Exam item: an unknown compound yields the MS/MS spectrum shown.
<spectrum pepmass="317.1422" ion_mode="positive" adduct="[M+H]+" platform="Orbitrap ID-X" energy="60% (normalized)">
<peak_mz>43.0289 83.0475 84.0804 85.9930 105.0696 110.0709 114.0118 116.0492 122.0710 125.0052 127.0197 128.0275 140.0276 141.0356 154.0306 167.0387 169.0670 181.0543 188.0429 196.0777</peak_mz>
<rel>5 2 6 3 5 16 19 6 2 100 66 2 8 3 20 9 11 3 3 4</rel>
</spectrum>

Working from [M+H]+: M = 317.1422 - 1.0073 = 316.1349 Da.
Q: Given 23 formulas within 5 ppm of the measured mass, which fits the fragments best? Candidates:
C13H18F2N4O3 +0.7 ppm, 64%
C9H17FN10S +2.2 ppm, 56%
C16H20N4OS -2.7 ppm, 90%
On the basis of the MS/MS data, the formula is C16H20N4OS (-2.7 ppm; 9 rings and double bonds).
Product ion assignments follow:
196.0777 C8H12N4S+, loss of C8H9O
167.0387 C6H7N4S+, loss of C10H14O
154.0306 C5H6N4S+, loss of C11H15O
105.0696 C8H9+, loss of C8H12N4OS
Matched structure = 3-butyl-6-[(3,4-dimethylphenoxy)methyl][1,2,4]triazolo[3,4-b][1,3,4]thiadiazole, C16H20N4OS, CCCCc1nnc2sc(COc3ccc(C)c(C)c3)nn12
